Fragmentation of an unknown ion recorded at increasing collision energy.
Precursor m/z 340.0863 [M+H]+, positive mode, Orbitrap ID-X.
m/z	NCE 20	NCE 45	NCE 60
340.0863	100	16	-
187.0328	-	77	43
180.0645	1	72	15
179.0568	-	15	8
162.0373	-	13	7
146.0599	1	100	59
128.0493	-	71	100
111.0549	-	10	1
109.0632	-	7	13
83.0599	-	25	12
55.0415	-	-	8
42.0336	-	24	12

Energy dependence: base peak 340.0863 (C16H14N5O2S+) at low CE -> 128.0493 (C9H6N+) at high CE.
FRAGMENTS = 180.0645 C7H8N4O2+, 179.0568 C7H7N4O2+, 162.0373 C9H8NS+, 128.0493 C9H6N+
FORMULA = C16H13N5O2S
SMILES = Cn1c(Sc2ccc3ccccc3n2)nc2c1c(=O)[nH]c(=O)n2C
